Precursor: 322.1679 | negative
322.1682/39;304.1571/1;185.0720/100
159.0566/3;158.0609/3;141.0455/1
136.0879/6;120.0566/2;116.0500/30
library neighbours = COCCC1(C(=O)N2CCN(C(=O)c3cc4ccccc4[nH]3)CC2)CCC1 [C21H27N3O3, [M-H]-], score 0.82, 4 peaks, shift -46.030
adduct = [M-H]-
neutral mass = 323.1746
formula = C18H21N5O
smiles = CC(C)c1nnc2n1CCN(C(=O)c1cccc3cc[nH]c13)C2C
instrument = Bruker timsTOF Pro 2
collision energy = 20/40/60 eV combined
ccs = 180.3
